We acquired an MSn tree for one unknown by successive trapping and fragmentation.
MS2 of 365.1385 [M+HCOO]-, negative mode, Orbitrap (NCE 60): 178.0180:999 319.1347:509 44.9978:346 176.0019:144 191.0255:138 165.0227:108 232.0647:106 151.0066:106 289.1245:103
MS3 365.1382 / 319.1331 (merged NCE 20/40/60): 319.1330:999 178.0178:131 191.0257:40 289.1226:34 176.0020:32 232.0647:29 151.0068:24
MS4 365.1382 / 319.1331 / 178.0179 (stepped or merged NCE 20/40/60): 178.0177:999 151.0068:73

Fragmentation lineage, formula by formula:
C17H22ClN4O3-, minus CH2O2 gives C16H20ClN4O-, minus C8H15NO gives C8H5ClN3-
{"formula": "C16H21ClN4O", "smiles": "Clc1ccc2c(NCCCCN3CCOCC3)ncnc2c1", "name": "7-chloro-N-(4-morpholin-4-ylbutyl)quinazolin-4-amine"}
